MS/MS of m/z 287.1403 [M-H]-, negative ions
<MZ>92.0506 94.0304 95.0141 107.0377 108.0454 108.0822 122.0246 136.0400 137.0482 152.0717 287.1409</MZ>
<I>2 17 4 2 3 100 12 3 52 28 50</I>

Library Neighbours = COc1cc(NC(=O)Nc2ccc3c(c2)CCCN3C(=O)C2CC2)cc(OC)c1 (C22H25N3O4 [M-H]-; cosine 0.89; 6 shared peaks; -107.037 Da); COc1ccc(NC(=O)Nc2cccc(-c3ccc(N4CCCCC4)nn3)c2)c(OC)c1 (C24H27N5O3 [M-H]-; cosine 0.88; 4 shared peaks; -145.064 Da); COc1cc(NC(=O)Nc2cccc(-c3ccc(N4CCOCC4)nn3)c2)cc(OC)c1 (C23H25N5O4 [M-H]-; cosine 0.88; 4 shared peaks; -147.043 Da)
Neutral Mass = 288.1474
Formula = C16H20N2O3
Fragments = 152.0717 C8H10NO2-, 137.0482 C7H7NO2-, 136.0400 C7H6NO2-, 108.0822 C7H10N-, 108.0454 C6H6NO-, 94.0304 C5H4NO-
Rdbe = 8
Smiles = COc1cc(NC(=O)c2cc[nH]c2C(C)C)cc(OC)c1
Instrument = Bruker timsTOF Pro 2
Collision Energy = 20/40/60 eV combined
Ccs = 177.5
